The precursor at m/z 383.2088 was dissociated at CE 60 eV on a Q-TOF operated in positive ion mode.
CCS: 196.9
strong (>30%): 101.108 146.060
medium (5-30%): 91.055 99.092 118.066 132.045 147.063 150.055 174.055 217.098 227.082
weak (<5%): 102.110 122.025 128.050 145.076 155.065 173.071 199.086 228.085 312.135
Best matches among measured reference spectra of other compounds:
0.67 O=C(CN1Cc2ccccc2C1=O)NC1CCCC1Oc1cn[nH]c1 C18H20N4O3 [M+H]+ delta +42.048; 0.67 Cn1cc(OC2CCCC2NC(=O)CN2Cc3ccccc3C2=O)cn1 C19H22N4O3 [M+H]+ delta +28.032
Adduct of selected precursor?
[M+H]+
Which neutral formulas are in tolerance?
C20H31ClN2O3 (-2.1 ppm), C21H26N4O3 (+2.7 ppm), C16H27ClN8O (+4.9 ppm), C18H36ClO4P (-6.4 ppm), C18H28ClFN6 (-8.6 ppm); 59 CHNOPSFCl formulas within 10 ppm
Q: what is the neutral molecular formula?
C21H26N4O3
SMILES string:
CN1CCN(C(=O)Cc2cccc(NC(=O)c3coc(C4CCC4)n3)c2)CC1
